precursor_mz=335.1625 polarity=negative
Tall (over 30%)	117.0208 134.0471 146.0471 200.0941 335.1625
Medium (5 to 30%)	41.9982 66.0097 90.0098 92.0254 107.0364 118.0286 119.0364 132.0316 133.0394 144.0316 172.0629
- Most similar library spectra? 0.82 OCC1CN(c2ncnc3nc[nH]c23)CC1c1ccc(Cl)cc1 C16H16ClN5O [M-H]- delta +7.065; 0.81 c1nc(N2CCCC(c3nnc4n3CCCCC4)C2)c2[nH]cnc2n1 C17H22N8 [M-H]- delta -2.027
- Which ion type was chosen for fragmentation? [M-H]-
- Empirical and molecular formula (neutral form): C18H20N6O
- Which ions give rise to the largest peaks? 200.0941 C10H10N5-, 146.0471 C6H4N5-, 134.0471 C5H4N5-, 133.0394 C5H3N5-, 117.0208 C5HN4-
- Characteristic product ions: 134.0471 = deprotonated adenine; 41.9982 = cyanate
- Hydrogen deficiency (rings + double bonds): 12
- Enter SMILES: Cc1ccccc1C(=O)NC1CCN(c2ncnc3nc[nH]c23)CC1
- Instrument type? Orbitrap ID-X, MSn scans merged into one pseudo-MS2
- Energy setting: NCE 20/40/60 merged
